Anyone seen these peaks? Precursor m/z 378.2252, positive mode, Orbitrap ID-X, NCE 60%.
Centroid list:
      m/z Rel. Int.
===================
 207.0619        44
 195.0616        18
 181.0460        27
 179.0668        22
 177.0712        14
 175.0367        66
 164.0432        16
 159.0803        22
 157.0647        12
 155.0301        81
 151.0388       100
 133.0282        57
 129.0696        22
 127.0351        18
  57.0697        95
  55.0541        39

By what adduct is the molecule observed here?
[M+H]+
Neutral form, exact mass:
377.2178
Which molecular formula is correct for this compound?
C19H30F3NO3
Looking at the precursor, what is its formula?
C19H31F3NO3+
Which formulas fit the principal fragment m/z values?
207.0619 C12H9F2O+; 195.0616 C11H9F2O+; 181.0460 C10H7F2O+; 175.0367 C8H6F3O+; 155.0301 C8H5F2O+; 127.0351 C7H5F2+; 57.0697 C4H9+; 55.0541 C4H7+
Suggested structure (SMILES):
CCCCCCCOc1ccc(CCC(N)(CO)CO)cc1C(F)(F)F
Record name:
Amiselimod
